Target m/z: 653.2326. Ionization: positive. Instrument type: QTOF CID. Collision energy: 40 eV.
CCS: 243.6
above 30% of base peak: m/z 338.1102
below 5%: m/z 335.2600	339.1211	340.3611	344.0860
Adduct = [2M+Na]+
Neutral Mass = 315.1219
Formula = C16H17N3O4
